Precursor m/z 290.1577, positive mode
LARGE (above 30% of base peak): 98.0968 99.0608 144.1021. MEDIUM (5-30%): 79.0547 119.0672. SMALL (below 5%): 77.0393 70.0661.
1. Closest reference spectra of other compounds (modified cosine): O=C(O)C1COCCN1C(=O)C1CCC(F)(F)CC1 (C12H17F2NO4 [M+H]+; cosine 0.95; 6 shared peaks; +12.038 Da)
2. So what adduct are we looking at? [M+H]+
3. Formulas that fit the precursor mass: C17H23NOS (+1.3 ppm), C14H21F2NO3 (+5.1 ppm), C8H22F2N5O2P (+8.7 ppm), C11H23ClF3N3 (-9.8 ppm); 16 CHNOPSFCl formulas within 10 ppm
4. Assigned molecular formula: C14H21F2NO3
5. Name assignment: 1-(4,4-difluorocyclohexanecarbonyl)-3-methylpiperidine-2-carboxylic acid
6. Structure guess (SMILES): CC1CCCN(C(=O)C2CCC(F)(F)CC2)C1C(=O)O
7. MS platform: Bruker timsTOF Pro 2
8. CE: 40 eV
9. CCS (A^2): 164.6
